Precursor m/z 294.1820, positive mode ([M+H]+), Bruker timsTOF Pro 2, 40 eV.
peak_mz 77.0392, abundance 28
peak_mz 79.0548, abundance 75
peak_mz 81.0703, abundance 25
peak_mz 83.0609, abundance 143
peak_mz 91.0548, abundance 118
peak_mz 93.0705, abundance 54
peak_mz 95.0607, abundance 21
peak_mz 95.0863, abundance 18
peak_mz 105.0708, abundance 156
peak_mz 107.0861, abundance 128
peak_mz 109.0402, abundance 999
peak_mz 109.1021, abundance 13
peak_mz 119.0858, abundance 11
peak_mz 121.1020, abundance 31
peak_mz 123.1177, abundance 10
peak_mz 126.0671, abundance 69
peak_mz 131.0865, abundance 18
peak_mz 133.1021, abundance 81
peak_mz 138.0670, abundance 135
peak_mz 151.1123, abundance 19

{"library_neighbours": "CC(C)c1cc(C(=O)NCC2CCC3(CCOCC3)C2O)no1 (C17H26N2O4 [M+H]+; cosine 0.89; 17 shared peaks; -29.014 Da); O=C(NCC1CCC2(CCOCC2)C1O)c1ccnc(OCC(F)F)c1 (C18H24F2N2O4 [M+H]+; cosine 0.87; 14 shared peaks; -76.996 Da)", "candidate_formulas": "C15H23N3O3 (+2.7 ppm), C13H25F2N3S (+3.4 ppm), C13H20FN7 (-5.8 ppm), C15H23F4N (-6.6 ppm), C8H20FN9O2 (+7.9 ppm); 14 CHNOPSFCl formulas within 10 ppm", "formula": "C15H23N3O3", "groups": "amide; alcohol; pyrazole", "smiles": "Cn1nccc1C(=O)NCC1CCC2(CCOCC2)C1O"}
